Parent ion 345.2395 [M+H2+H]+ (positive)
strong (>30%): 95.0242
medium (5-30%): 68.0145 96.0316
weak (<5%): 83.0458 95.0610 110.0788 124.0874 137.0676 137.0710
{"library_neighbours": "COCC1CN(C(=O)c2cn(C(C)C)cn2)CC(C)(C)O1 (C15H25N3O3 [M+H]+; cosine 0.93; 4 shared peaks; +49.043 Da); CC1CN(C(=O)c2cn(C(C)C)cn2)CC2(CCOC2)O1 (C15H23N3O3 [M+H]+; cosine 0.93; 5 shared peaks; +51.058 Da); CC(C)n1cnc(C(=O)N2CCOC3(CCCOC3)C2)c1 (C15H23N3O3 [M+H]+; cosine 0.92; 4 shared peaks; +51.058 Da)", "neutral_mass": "342.2168", "formula": "C18H26N6O", "smiles": "Cc1ccc(N(C)C2CCN(C(=O)c3cnn(C(C)C)c3)CC2)nn1", "name": "N,6-dimethyl-N-{1-[1-(propan-2-yl)-1H-pyrazole-4-carbonyl]piperidin-4-yl}pyridazin-3-amine", "instrument": "Bruker timsTOF Pro 2", "collision_energy": "60 eV", "ccs": "196.8"}
